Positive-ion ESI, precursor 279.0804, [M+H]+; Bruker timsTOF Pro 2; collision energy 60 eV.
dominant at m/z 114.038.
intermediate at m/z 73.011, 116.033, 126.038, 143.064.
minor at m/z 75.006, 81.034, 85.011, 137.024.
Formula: C13H14N2O3S
Groups: amide, phenol, benzene ring, thiazole
Smiles: Cc1nc(C)c(CNC(=O)c2c(O)cccc2O)s1
